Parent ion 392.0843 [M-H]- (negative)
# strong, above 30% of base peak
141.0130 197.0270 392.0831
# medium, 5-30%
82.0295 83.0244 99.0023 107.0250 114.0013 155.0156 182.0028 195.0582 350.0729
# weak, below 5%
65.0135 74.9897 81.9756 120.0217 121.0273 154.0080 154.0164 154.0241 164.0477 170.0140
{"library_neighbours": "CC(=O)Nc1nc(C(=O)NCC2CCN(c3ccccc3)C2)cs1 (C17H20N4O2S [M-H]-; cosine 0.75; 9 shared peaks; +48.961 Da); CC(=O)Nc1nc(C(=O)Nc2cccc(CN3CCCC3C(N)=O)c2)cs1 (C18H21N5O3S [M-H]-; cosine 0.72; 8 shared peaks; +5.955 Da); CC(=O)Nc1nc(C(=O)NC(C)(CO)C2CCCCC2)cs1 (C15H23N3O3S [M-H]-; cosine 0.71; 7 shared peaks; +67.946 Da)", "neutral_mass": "393.0914", "formula": "C18H20ClN3O3S", "fragments": "350.0729 C16H17ClN3O2S-; 182.0028 C6H4N3O2S-; 141.0130 C5H5N2OS-", "smiles": "O=C(C)Nc1nc(C(=O)NCC2(c3cccc(Cl)c3)CCOCC2)cs1", "name": "N-{[4-(3-chlorophenyl)oxan-4-yl]methyl}-2-acetamido-1,3-thiazole-4-carboxamide", "instrument": "Bruker timsTOF Pro 2", "collision_energy": "40 eV", "ccs": "195.5"}
